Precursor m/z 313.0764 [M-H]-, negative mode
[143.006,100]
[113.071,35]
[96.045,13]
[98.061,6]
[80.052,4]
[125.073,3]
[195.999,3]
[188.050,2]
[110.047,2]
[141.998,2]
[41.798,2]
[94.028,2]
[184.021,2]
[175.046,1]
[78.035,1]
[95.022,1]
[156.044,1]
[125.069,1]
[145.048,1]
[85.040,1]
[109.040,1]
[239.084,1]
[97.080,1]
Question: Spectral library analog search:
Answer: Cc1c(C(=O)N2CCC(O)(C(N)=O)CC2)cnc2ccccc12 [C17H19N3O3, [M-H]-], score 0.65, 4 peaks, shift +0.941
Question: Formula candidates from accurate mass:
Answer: C7H15F5N4O2S (+0.3 ppm), C14H16ClFN2O3 (+1.0 ppm), C9H20Cl2N6S (-3.3 ppm); 62 CHNOPSFCl formulas within 10 ppm
Question: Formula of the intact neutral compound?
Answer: C14H16ClFN2O3
Question: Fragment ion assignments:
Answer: 143.006 C7H5ClF-, 113.071 C5H9N2O-, 98.061 C5H8NO-, 96.045 C5H6NO-
Question: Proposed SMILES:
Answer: CN(Cc1ccc(F)cc1Cl)C1CCN(CC(=O)O)C1=O
Question: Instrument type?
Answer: Bruker timsTOF Pro 2
Question: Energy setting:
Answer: 40 eV
Question: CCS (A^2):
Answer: 171.1
